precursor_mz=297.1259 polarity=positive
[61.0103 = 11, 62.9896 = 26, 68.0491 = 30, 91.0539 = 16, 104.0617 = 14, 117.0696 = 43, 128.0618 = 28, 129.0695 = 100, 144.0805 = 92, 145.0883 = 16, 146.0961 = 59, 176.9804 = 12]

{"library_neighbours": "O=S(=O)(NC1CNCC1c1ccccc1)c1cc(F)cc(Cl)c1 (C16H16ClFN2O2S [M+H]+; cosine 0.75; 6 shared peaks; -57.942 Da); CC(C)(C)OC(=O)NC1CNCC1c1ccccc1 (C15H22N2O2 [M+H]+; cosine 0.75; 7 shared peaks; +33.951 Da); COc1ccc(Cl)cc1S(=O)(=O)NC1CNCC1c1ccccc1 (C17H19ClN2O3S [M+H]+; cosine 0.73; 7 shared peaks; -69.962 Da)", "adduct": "[M+H]+", "neutral_mass": "296.1195", "candidate_formulas": "C15H13FN6 (+0.2 ppm), C17H16F4 (-0.6 ppm), C8H21N6O2PS (+0.6 ppm), C14H20N2O3S (-2.8 ppm); 15 CHNOPSFCl formulas within 5 ppm", "formula": "C14H20N2O3S", "diagnostic_ions": "91.0539 = benzyl/tropylium", "smiles": "CC(C(=O)N1CC(N)C(c2ccccc2)C1)S(C)(=O)=O", "instrument": "Orbitrap ID-X", "collision_energy": "NCE 60%"}
